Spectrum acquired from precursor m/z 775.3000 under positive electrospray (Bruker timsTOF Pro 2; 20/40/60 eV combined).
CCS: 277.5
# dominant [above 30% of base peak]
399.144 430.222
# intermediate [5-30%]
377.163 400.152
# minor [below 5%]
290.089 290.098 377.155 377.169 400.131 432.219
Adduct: [2M+Na]+
Neutral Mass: 376.1535
Formula: C21H20N4O3
